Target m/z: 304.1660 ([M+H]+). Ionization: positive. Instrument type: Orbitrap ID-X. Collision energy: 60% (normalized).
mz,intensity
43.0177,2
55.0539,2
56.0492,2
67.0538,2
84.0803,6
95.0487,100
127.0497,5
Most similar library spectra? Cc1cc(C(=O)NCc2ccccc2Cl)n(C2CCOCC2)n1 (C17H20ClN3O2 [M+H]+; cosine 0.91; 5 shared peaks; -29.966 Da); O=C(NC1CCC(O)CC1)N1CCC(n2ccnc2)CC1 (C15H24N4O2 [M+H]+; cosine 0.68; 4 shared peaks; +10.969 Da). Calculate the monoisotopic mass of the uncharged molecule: 303.1583. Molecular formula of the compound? C16H21N3O3. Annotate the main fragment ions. 127.0497 C5H7N2O2+, 95.0487 C6H7O+, 84.0803 C5H10N+. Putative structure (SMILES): COc1cnc(OC2CCN(Cc3ccc(C)o3)CC2)nc1.
